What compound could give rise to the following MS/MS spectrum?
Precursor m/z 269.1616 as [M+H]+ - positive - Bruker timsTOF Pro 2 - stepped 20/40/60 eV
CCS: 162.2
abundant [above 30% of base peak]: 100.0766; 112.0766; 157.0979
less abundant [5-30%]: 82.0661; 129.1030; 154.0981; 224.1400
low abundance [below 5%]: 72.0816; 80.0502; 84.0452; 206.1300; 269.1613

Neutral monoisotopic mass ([M+H]+): 269.1616 - 1.0073 = 268.1543 Da
Filtering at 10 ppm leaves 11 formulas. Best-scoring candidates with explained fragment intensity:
C9H21FN4O4 -1.3 ppm, 59%
C12H20N4O3 +2.9 ppm, 100%
C10H25N2O4P -3.2 ppm, 54%
C7H21ClN8O +6.1 ppm, 57%
C9H24N4O3S -9.7 ppm, 53%
Record: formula C12H20N4O3; mass accuracy +2.9 ppm; RDBE 5; chosen by fragment support.
The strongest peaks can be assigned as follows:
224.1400 C11H18N3O2+, loss of formamide (or NH3 + CO) (CH3NO)
206.1300 C11H16N3O+, loss of CH5NO2
157.0979 C7H13N2O2+, loss of C5H8N2O
154.0981 C7H12N3O+, loss of C5H9NO2
129.1030 C6H13N2O+, loss of C6H8N2O2
112.0766 C6H10NO+, loss of C6H11N3O2
100.0766 C5H10NO+, loss of C7H11N3O2; methylene-morpholinium
82.0661 C5H8N+, loss of C7H13N3O3
Likely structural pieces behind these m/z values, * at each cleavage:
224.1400 *C1C(C)OCCN1Cc1noc(CCC)n1
157.0979 *CN1CCOC(C)C1C(N)=O
154.0981 *CN(*)Cc1noc(CCC)n1
112.0766 *CN1CCOC(C)C1*
Result: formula C12H20N4O3, SMILES C1COC(C)C(C(N)=O)N1Cc1noc(CCC)n1
